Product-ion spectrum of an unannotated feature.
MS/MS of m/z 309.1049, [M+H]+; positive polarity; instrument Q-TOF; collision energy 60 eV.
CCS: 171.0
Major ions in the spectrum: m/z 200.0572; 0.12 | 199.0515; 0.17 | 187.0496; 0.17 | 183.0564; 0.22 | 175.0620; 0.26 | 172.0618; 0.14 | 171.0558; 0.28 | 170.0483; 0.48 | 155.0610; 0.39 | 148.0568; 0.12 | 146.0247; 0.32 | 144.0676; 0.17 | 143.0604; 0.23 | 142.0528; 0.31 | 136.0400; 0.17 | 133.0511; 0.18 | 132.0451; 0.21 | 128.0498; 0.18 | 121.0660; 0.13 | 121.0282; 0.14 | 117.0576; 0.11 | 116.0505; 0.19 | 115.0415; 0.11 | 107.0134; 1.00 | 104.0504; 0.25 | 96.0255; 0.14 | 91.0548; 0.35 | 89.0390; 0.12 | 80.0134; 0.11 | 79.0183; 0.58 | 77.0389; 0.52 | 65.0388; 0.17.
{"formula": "C15H14F2N2O3", "smiles": "O=c1ccc(-c2ccc3c(c2)OCCCO3)nn1CC(F)F"}
